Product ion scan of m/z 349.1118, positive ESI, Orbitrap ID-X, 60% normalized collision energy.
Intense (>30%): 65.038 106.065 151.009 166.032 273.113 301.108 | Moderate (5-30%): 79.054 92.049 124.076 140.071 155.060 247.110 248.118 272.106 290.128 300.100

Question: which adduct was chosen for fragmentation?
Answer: [M+H-H2O]+
Question: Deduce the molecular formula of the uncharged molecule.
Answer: C19H18N4O2S
Question: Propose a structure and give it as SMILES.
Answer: COc1ccnc(C[S+]([O-])c2nc3ccc(-n4cccc4)cc3[nH]2)c1C
